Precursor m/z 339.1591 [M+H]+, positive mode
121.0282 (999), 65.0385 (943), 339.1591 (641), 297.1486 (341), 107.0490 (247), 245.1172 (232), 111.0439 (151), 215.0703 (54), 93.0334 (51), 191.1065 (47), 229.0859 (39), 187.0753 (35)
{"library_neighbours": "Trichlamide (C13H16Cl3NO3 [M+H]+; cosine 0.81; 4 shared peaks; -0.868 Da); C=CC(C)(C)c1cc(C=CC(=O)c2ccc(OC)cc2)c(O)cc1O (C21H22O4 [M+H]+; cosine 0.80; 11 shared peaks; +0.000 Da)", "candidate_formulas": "C21H22O4 (0.0 ppm), C13H24ClFN4O3 (-0.8 ppm), C14H22N6O2S (-2.0 ppm); 26 CHNOPSFCl formulas within 5 ppm", "formula": "C21H22O4", "precursor_ion": "C21H23O4+", "fragments": "297.1486 C19H21O3+; 245.1172 C15H17O3+; 229.0859 C14H13O3+; 191.1065 C12H15O2+; 121.0282 C7H5O2+; 107.0490 C7H7O+; 93.0334 C6H5O+; 65.0385 C5H5+", "rdbe": "11", "class": "Phenylpropanoids and polyketides > Linear 1,3-diarylpropanoids", "np_class": "Shikimates and Phenylpropanoids > Flavonoids > Chalcones", "smiles": "C=C(C)C(C)c1cc(C=CC(=O)c2ccc(O)cc2)c(OC)cc1O", "name": "Licochalcone E", "main_family": "Fabaceae", "instrument": "Orbitrap ID-X, MSn scans merged into one pseudo-MS2", "collision_energy": "NCE 20/30/40/60 merged"}
